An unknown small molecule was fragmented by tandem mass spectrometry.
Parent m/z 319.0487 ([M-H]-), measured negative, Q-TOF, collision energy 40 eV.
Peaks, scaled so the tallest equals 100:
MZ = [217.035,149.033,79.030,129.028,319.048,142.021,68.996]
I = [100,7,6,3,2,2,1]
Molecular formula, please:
C11H11F3N4O2S
Structure, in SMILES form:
COCc1csc(NC(=O)c2cc(C(F)(F)F)n(C)n2)n1
Record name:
N-[4-(methoxymethyl)-1,3-thiazol-2-yl]-1-methyl-5-(trifluoromethyl)-1H-pyrazole-3-carboxamide
